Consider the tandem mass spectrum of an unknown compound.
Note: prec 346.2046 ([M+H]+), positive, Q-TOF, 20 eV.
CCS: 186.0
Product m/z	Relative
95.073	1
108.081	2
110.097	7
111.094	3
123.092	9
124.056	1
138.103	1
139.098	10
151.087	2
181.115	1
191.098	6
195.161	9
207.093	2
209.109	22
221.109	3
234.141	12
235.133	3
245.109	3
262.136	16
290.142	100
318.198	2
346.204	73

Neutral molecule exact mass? 345.1965
Parent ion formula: C18H25FN5O+
Fragment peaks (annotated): 290.142 C14H17FN5O+, 209.109 C11H14FN2O+, 191.098 C11H12FN2+, 139.098 C6H11N4+, 123.092 C7H11N2+
Ion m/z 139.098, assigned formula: C6H11N4+
What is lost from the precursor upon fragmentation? C4H8 (butene) to 290.142
State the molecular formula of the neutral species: C18H24FN5O
From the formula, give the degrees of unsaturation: 9
Which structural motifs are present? lactam; tertiary amine; benzene ring; aryl fluoride
Putative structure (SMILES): CN(Cc1cn(C(C)(C)C)nn1)C1CCN(c2ccccc2F)C1=O
